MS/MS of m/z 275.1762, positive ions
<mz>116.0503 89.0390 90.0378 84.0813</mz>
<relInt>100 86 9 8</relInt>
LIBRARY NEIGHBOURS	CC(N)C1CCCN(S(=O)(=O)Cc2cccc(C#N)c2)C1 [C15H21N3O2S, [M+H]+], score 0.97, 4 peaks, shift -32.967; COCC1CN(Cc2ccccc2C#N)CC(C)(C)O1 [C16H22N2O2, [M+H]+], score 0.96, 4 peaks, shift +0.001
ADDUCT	[M+H]+
NEUTRAL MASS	274.1681
FORMULA	C16H22N2O2
PRECURSOR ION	C16H23N2O2+
FRAGMENTS	116.0503 C8H6N+; 89.0390 C7H5+; 84.0813 C5H10N+
SMILES	O(C)CC1CN(Cc2ccc(C#N)cc2)CC(C)(C)O1
INSTRUMENT	Bruker timsTOF Pro 2
COLLISION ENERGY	60 eV
CCS	171.9
